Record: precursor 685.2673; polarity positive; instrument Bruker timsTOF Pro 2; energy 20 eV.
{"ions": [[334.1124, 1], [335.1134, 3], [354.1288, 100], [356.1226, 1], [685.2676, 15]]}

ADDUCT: [2M+Na]+
FORMULA: C14H25N3O2S2
RDBE: 4
